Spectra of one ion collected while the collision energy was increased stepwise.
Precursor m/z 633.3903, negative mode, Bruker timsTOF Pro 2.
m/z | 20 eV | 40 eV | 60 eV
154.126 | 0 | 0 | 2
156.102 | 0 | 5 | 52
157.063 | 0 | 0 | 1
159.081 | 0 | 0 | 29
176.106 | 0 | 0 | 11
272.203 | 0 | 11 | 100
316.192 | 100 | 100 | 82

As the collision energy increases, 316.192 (C19H26NO3-) gives way to 272.203 (C18H26NO-) as the dominant ion.
adduct	[2M-H]-
formula	C19H27NO3
smiles	Cc1ccc(CCC(=O)N2CCCC(CC(=O)O)CC2)c(C)c1
